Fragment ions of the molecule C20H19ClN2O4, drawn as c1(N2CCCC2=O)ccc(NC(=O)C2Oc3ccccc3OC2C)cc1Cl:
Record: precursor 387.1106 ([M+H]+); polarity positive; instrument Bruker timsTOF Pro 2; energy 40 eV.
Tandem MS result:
#1 149.0599   1000
#2 211.0635   552
#3 279.0899   391
#4 209.0479   334
#5 176.0943   287
#6 109.0286   276
#7 237.0429   274
#8 243.1121   247
